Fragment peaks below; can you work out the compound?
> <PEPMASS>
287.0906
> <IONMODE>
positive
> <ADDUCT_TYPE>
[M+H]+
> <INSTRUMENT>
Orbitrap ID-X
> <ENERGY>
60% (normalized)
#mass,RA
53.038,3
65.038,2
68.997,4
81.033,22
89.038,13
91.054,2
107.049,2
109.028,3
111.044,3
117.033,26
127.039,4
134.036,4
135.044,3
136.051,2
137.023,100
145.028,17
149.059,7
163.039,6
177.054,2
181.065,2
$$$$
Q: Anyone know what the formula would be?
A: C16H14O5
Q: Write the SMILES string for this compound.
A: COc1cc(C=CC(=O)c2ccc(O)cc2O)ccc1O
Q: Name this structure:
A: Homobutein
Q: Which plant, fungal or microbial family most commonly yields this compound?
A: Fabaceae
